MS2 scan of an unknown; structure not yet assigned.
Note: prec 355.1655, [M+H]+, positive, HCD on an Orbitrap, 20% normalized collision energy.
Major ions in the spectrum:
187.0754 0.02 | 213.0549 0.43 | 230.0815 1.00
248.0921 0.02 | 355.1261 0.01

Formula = C20H22N2O4
Smiles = NC(=O)c1cccc(-c2cc(OC(=O)NC3CCCCC3)ccc2O)c1
